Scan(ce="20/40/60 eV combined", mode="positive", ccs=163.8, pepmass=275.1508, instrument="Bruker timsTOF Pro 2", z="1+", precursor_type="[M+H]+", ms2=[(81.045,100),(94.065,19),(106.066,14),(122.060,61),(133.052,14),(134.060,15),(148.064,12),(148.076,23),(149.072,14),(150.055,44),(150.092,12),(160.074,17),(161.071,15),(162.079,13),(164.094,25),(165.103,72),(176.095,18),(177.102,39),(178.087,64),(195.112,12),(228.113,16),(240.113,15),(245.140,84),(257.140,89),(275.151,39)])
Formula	C14H18N4O2
Smiles	COc1ccc(C2OCCC2NCc2cc[nH]n2)cn1
